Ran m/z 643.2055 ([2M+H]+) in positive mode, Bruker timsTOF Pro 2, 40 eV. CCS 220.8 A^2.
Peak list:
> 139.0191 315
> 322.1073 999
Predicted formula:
C14H15F4NO3
SMILES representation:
COC1(C(F)(F)F)CCCN(C(=O)c2cccc(O)c2F)C1
